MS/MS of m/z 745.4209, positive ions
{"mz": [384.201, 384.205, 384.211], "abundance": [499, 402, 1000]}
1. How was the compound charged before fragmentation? [2M+Na]+
2. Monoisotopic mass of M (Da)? 361.2166
3. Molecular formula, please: C20H28FN3O2
4. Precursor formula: C40H56F2N6NaO4+
5. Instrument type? Bruker timsTOF Pro 2
6. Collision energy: 20 eV
